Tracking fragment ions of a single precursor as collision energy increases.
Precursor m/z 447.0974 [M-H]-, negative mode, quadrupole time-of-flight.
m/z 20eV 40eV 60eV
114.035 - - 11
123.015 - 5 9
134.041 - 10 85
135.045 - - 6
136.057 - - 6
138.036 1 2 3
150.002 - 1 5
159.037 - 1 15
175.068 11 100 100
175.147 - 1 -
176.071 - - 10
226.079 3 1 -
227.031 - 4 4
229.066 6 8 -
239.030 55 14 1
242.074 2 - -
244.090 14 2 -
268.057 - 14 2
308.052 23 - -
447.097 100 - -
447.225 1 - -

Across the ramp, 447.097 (C20H20FN4O3S2-) is the base peak at the low end and 175.068 (C10H8FN2-) at the high end.
Assign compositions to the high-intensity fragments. 308.052 C13H11FN3O3S-, 239.030 C10H8FN2O2S-, 175.068 C10H8FN2-, 159.037 C9H4FN2-, 114.035 C8H4N-. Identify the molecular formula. C20H21FN4O3S2. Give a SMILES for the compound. CSc1ccccc1NC(=O)CN(C)S(=O)(=O)c1cnn(-c2ccc(F)cc2)c1C. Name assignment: 2-[N-methyl-1-(4-fluorophenyl)-5-methyl-1H-pyrazole-4-sulfonamido]-N-[2-(methylsulfanyl)phenyl]acetamide.
